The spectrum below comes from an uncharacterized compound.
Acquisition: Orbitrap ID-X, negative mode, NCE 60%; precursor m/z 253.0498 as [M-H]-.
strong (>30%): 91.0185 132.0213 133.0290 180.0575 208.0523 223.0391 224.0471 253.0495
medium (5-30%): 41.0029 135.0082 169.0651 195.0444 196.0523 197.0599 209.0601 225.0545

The [M-H]- assignment implies a neutral mass of 253.0498 + 1.0073 = 254.0571 Da.
The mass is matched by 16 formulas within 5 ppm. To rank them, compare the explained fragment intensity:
C15H10O4 -3.3 ppm, 100%
C6H12FN4O4P -3.7 ppm, 100%
C7H12ClFN4O3 -4.4 ppm, 76%
Candidate C15H10O4 preferred (-3.3 ppm, RDBE 11); candidates such as C6H12FN4O4P achieve the same coverage only with more heteroatom kinds.
Given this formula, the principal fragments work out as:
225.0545 C14H9O3-, loss of carbon monoxide (CO)
209.0601 C14H9O2-, loss of CO2
208.0523 C14H8O2-, loss of CHO2
133.0290 C8H5O2-, loss of C7H4O2
132.0213 C8H4O2-, loss of C7H5O2
91.0185 C6H3O-, loss of C9H6O3
Putative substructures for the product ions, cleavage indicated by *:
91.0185 *c1ccc(O)cc1
Conclusion: daidzein, C15H10O4, O=c1c(-c2ccc(O)cc2)coc2cc(O)ccc12.
